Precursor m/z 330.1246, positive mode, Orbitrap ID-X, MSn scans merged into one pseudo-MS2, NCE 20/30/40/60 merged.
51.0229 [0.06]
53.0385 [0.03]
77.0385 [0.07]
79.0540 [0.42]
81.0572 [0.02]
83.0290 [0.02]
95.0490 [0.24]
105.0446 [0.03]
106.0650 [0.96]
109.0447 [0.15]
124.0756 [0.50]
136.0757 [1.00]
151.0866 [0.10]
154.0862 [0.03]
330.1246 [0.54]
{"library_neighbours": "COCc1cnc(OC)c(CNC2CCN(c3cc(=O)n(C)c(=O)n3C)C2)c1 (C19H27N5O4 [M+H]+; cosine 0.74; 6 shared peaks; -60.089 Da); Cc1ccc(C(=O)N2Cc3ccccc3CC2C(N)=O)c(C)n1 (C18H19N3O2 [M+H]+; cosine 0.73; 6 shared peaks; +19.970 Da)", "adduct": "[M+H]+", "formula": "C17H16FN3O3", "fragments": "136.0757 C8H10NO+; 124.0756 C7H10NO+; 109.0447 C7H6F+; 106.0650 C7H8N+; 79.0540 C6H7+; 77.0385 C6H5+", "smiles": "COc1ccc(C)nc1Cn1c(Cc2ccc(F)cc2)noc1=O"}
